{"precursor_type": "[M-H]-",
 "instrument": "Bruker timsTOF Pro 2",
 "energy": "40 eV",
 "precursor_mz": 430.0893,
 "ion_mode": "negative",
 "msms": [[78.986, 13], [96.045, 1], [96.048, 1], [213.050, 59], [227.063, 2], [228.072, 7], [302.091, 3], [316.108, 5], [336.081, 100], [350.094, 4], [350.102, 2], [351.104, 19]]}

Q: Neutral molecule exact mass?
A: 431.0973
Q: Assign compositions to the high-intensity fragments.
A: 351.104 C19H17N3O2S-; 350.094 C19H16N3O2S-; 336.081 C18H14N3O2S-; 213.050 C12H9N2S-; 78.986 CH3O2S-
Q: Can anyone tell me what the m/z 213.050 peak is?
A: C12H9N2S-
Q: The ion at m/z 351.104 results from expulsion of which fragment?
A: CH3O2S
Q: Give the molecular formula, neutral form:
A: C20H21N3O4S2
Q: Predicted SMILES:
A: c1(CNC(=O)Cc2nc(-c3ccc4c(c3)CC(C)N4S(C)(=O)=O)cs2)ccco1
